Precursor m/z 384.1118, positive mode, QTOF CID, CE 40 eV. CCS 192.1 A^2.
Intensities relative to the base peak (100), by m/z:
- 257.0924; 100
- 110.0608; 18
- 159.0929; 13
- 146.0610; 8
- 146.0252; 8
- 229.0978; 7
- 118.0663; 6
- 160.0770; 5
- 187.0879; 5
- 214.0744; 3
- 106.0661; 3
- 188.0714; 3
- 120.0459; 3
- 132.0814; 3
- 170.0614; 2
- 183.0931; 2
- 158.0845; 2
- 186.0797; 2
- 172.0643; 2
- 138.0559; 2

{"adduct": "[M+H]+", "neutral_mass": "383.1037", "precursor_ion": "C20H19ClN3O3+", "fragments": "257.0924 C14H13N2O3+, 229.0978 C13H13N2O2+, 146.0610 C9H8NO+, 146.0252 C8H4NO2+, 120.0459 C7H6NO+, 118.0663 C8H8N+, 110.0608 C6H8NO+, 106.0661 C7H8N+", "formula": "C20H18ClN3O3", "rdbe": "13", "groups": "amide; benzene ring; aryl chloride", "smiles": "Cc1noc(C)c1CC(=O)Nc1cccc(C(=O)Nc2ccc(Cl)cc2)c1"}
